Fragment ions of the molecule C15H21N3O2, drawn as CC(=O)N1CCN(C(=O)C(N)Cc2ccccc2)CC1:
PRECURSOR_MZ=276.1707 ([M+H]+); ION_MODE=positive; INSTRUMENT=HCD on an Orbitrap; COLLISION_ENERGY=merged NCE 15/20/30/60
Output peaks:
> 276.1709/77 C15H22N3O2+
> 131.0489/2 C9H7O+
> 129.1019/42 C6H13N2O+
> 120.0804/100 C8H10N+
> 103.0539/33 C8H7+
> 95.0489/2 C6H7O+
> 93.0696/8 C7H9+
> 91.0540/3 C7H7+
> 87.0914/25 C4H11N2+
> 86.0597/4 C4H8NO+
